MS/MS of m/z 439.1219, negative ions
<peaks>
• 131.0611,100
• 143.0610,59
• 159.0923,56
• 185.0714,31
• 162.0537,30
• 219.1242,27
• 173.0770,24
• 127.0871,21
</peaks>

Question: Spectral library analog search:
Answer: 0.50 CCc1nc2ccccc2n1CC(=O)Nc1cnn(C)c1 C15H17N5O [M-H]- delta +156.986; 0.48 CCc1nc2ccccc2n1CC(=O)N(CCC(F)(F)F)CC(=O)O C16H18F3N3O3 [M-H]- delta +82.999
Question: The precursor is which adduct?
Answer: [M+Cl]-
Question: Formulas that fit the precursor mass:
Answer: C10H26FN8O4PS (+1.4 ppm), C15H31F2N2O2PS2 (-1.9 ppm), C24H21FN2O3 (-2.8 ppm); 77 CHNOPSFCl formulas within 5 ppm
Question: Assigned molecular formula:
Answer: C24H21FN2O3
Question: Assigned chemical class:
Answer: Benzenoids > Naphthalenes
Question: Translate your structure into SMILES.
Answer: CC(C(=O)Nc1cc(C#N)ccc1CCCC(=O)O)c1ccc(F)c2ccccc12
Question: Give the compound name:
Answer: ONO-AE3-208
Question: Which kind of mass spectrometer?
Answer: Orbitrap ID-X
Question: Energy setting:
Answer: NCE 60
